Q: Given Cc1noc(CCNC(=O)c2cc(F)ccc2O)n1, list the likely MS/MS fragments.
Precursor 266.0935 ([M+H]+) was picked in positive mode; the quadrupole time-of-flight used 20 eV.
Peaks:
99.056 (21), 111.056 (81), 128.082 (56), 139.019 (97), 156.046 (100), 266.095 (12)
